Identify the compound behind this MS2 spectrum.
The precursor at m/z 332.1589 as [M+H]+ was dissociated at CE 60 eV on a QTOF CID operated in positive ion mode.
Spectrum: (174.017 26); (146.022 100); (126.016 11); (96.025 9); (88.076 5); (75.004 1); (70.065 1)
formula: C15H20F3N3O2
smiles: C(F)(F)(F)c1ccc(C(=O)NCC(C)(C)N2CCOCC2)cn1
